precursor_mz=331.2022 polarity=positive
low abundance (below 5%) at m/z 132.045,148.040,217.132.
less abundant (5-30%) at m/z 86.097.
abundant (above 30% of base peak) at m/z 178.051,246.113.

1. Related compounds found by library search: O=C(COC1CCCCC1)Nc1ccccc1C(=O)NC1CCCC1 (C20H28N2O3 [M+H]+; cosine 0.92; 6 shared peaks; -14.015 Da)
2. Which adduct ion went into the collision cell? [M+H]+
3. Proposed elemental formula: C19H26N2O3
4. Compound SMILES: O=C(COC1CCCC1)Nc1ccccc1C(=O)NC1CCCC1
5. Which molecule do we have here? N-cyclopentyl-2-[2-(cyclopentyloxy)acetamido]benzamide
6. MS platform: Bruker timsTOF Pro 2
7. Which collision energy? 20 eV
8. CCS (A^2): 187.5
